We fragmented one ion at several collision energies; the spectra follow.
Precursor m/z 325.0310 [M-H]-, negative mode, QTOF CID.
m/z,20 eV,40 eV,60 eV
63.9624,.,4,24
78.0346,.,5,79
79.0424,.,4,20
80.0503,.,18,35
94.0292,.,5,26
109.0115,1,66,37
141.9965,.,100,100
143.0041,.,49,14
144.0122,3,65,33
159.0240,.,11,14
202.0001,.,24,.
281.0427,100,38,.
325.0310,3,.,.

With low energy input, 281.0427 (C12H13N2O2S2-) is the prominent product ion; with high energy input, 141.9965 (C5H4NO2S-) is.
What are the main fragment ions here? 281.0427 C12H13N2O2S2-; 202.0001 C7H8NO2S2-; 144.0122 C5H6NO2S-; 143.0041 C5H5NO2S-; 141.9965 C5H4NO2S-; 109.0115 C6H5S-; 94.0292 C5H4NO-; 80.0503 C5H6N-. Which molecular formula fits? C13H14N2O4S2. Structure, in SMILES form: c1(C(=O)O)cc(S(=O)(=O)N2CCc3sccc3C2)cn1C.
